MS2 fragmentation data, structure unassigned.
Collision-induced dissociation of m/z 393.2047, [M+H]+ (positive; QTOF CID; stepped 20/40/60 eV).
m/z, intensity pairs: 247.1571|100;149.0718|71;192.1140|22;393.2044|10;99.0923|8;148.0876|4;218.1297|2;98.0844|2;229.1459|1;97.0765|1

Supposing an [M+H]+ ion, M works out to 393.2047 - 1.0073 = 392.1974 Da.
Mass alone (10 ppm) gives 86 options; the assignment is C21H24N6O2, error +3.4 ppm, RDBE 13.
Which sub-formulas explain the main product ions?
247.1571 C13H19N4O+, loss of C8H6N2O
192.1140 C10H14N3O+, loss of C11H11N3O
149.0718 C8H9N2O+, loss of C13H16N4O
148.0876 C8H10N3+, loss of C13H15N3O2
99.0923 C5H11N2+, loss of C16H14N4O2
We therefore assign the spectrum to O=C(c1[nH]nc2c1CCCC2)N1CCN(Cc2nc(-c3ccccc3)no2)CC1, a compound of formula C21H24N6O2.
